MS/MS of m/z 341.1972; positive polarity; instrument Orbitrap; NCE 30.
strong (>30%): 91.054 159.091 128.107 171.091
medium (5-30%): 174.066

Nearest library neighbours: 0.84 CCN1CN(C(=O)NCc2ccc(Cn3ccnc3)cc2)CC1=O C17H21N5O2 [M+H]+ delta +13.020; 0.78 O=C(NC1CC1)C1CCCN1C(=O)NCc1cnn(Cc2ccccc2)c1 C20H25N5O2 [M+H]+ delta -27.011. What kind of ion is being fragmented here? [M+H]+. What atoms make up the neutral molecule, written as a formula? C19H24N4O2. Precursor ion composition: C19H25N4O2+. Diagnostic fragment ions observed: 91.054 = benzyl/tropylium. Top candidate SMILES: O=C(NCc1cnn(Cc2ccccc2)c1)N1CCOCC2(CC2)C1.
